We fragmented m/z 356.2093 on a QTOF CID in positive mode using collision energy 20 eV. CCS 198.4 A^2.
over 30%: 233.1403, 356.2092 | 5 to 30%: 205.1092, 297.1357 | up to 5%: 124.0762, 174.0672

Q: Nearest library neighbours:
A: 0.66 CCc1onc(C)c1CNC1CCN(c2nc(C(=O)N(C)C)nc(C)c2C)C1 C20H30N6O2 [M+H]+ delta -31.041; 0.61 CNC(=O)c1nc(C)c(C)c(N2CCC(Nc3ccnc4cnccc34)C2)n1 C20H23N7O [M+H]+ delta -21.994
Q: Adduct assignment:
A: [M+H]+
Q: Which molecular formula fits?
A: C19H25N5O2
Q: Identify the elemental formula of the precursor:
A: C19H26N5O2+
Q: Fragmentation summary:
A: 297.1357 C16H17N4O2+; 233.1403 C12H17N4O+; 205.1092 C10H13N4O+
Q: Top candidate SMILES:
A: CCc1ccc(OC2CCN(c3ccc(C(=O)NC(C)C)nn3)C2)nc1
